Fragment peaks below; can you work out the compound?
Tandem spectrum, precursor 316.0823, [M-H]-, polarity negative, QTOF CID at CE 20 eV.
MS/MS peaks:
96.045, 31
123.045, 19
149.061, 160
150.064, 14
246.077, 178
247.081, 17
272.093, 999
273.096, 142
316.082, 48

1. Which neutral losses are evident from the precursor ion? CO2 (carbon dioxide) to 272.093
2. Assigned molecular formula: C16H15NO6
3. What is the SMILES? c1cc(C(=O)O)oc1CNC(=O)Cc1ccc2c(c1)OCCO2
